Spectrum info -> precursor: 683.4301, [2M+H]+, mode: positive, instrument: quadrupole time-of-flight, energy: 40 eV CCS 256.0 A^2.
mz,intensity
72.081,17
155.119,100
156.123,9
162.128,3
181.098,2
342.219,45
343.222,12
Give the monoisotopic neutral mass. 341.2103. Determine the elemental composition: C20H27N3O2. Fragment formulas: 342.219 C20H28N3O2+, 155.119 C8H15N2O+, 72.081 C4H10N+. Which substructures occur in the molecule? lactam, urea, benzene ring. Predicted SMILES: O=C(NCCC1Cc2ccccc2C1)NCC1CC(=O)N(C2CC2)C1.
